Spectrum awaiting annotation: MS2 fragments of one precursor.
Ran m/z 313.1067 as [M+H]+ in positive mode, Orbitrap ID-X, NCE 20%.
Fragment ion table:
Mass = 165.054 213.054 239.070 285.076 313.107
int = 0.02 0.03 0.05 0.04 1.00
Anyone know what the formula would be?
C18H16O5
Functional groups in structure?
ester, benzene ring
Structure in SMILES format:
CCOC(=O)C(C)Oc1ccc2c(c1)oc(=O)c1ccccc12
